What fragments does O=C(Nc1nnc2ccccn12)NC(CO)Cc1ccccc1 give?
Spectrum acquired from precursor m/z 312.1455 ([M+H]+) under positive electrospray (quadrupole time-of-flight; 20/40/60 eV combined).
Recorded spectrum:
66.0342:3 91.0548:5[C7H7+] 93.0452:37 94.0529:18 117.0707:3[C9H9+] 135.0673:92[C6H7N4+] 152.1077:10[C9H14NO+] 161.0465:100[C7H5N4O+] 312.1456:14[C16H18N5O2+]
